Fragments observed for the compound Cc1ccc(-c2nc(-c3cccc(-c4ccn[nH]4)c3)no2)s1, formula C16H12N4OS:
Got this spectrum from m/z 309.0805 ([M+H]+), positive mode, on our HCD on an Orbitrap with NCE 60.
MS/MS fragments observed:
53.0383=70 97.0102=66 125.0051=1000
170.0709=24
